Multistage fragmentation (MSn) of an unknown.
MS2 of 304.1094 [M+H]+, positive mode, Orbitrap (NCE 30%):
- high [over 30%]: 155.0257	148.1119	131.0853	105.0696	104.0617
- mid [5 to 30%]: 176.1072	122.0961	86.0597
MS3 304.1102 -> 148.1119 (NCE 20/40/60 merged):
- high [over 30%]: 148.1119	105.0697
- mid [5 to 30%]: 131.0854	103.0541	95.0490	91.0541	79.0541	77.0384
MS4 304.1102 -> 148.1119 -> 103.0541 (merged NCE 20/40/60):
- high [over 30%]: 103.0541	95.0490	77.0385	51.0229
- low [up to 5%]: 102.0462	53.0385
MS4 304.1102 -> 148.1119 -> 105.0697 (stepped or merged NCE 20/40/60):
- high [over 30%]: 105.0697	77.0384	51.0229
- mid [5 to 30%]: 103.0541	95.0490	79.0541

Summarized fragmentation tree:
C17H19ClNO2+ -(C7H5ClO2)-> C10H14N+ -(C2H7N)-> C8H7+
C17H19ClNO2+ -(C7H5ClO2)-> C10H14N+ -(C2H5N)-> C8H9+
- Deduce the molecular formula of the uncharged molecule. C17H18ClNO2
- Elucidated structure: c1ccc(Cl)c(OC(C)C(=O)NCCc2ccccc2)c1
